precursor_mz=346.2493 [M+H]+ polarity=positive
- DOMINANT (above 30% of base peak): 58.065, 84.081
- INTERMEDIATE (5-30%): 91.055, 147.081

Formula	C20H31N3O2
Precursor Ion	C20H32N3O2+
Fragments	147.081 C10H11O+; 84.081 C5H10N+; 58.065 C3H8N+
Smiles	CC1(C)CC(NC(=O)NC2CCCOc3ccccc32)CC(C)(C)N1
Instrument	Orbitrap ID-X
Collision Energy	NCE 60
